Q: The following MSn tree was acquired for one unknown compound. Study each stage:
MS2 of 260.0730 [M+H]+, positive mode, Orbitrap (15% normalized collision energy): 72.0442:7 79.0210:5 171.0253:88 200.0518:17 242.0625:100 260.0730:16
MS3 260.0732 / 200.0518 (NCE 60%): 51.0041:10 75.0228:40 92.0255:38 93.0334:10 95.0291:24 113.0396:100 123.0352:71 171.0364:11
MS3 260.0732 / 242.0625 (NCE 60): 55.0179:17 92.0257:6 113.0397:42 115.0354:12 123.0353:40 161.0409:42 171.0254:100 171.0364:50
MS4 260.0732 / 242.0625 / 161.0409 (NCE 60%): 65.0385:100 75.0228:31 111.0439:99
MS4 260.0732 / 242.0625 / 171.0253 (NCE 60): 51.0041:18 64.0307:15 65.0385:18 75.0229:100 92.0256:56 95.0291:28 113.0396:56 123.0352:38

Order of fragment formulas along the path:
C11H12F2NO4+, minus C2H4O2 gives C9H8F2NO2+
C11H12F2NO4+, minus H2O gives C11H10F2NO3+, minus C3H5NO gives C8H5F2O2+
Q: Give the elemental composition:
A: C11H11F2NO4
Q: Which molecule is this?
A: 3-{[3-(difluoromethoxy)phenyl]formamido}propanoic acid
Q: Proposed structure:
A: O=C(O)CCNC(=O)c1cccc(OC(F)F)c1
